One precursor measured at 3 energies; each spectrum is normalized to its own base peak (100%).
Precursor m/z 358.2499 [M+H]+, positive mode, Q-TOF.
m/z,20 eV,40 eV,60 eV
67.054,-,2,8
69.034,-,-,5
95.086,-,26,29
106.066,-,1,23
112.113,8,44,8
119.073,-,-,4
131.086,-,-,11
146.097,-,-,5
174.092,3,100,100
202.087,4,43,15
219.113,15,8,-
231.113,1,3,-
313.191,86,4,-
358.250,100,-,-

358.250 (C21H32N3O2+) dominates at low energy and 174.092 (C11H12NO+) at high energy.
- Fragment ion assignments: 313.191 C19H25N2O2+, 219.113 C12H15N2O2+, 202.087 C12H12NO2+, 174.092 C11H12NO+, 131.086 C10H11+, 112.113 C7H14N+, 106.066 C7H8N+, 95.086 C7H11+
- Top-ranked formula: C21H31N3O2
- Identify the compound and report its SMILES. CN(C)C1(CNC(=O)Cc2ccc(N3CCCC3=O)cc2)CCCCC1
